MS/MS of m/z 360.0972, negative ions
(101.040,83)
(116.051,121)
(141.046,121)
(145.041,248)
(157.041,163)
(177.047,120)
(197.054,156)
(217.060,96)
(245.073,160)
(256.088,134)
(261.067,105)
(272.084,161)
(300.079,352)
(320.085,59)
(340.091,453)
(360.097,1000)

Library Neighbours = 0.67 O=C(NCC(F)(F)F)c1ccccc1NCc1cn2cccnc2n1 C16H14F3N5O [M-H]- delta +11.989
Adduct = [M-H]-
Formula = C18H14F3N3O2
Fragments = 340.091 C18H12F2N3O2-, 300.079 C18H10N3O2-, 261.067 C16H9N2O2-, 197.054 C9H7F2N2O-, 177.047 C9H6FN2O-, 157.041 C9H5N2O-, 145.041 C8H5N2O-, 141.046 C9H5N2-
Groups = amide, benzene ring, indole, trifluoromethyl
Smiles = O=C(Nc1ccccc1C(=O)NCC(F)(F)F)c1ccc2cc[nH]c2c1
Instrument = Bruker timsTOF Pro 2
Collision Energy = 20/40/60 eV combined
Ccs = 177.2
